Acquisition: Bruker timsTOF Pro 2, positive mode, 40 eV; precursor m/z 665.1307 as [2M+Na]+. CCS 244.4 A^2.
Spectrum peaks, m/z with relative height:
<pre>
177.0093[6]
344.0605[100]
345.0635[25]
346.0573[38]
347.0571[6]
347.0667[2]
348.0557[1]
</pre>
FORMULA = C15H16ClN3OS
GROUPS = urea, benzene ring, thiazole, aryl chloride
SMILES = Cc1cnc(CNC(=O)N2CCc3cc(Cl)ccc3C2)s1
